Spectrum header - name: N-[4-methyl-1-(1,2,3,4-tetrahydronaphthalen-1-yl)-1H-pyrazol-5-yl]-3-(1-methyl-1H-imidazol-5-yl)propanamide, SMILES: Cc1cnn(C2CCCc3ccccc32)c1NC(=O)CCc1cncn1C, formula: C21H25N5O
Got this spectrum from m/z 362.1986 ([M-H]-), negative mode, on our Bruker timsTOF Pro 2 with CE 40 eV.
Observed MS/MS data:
S (above 30% of base peak) | 232.121 [C11H14N5O-]; 135.057 [C7H7N2O-]; 96.057 [C4H6N3-]
M (5-30%) | 362.199 [C21H24N5O-]; 122.036 [C5H4N3O-]; 107.062 [C6H7N2-]
W (below 5%) | 226.135 [C14H16N3-]; 133.041 [C7H5N2O-]; 95.049; 93.046 [C5H5N2-]
